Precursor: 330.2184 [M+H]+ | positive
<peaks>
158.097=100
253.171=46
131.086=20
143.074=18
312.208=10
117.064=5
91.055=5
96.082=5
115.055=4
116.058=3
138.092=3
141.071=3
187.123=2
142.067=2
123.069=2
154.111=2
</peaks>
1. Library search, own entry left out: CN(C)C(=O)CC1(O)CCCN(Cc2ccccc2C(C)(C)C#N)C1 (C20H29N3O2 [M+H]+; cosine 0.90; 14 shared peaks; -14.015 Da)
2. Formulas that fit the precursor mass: C19H27N3O2 (+2.4 ppm), C12H24FN9O (+7.1 ppm), C16H28F5N (-9.3 ppm); 20 CHNOPSFCl formulas within 10 ppm
3. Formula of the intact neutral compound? C19H27N3O2
4. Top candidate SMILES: CNC(=O)CC1(O)CCCN(Cc2ccccc2C(C)(C)C#N)C1
5. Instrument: Bruker timsTOF Pro 2
6. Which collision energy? 40 eV
7. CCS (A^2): 177.2
